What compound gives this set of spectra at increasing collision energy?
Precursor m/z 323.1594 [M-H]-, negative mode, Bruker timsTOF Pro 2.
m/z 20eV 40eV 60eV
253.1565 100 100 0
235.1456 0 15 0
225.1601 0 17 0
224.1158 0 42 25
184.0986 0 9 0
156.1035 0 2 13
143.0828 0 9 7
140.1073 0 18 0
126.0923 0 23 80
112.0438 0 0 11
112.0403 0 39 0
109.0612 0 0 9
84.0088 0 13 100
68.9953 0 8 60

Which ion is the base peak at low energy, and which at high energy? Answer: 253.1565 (C13H21N2O3-) and 84.0088 (C3H2NO2-), respectively.
{"fragments": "253.1565 C13H21N2O3-; 235.1456 C13H19N2O2-; 225.1601 C12H21N2O2-; 224.1158 C11H16N2O3-; 156.1035 C8H14NO2-; 140.1073 C8H14NO-; 126.0923 C7H12NO-; 112.0403 C5H6NO2-", "formula": "C14H23F3N2O3", "smiles": "CCC(NC(=O)CN1CCCCCCC1=O)C(O)C(F)(F)F"}
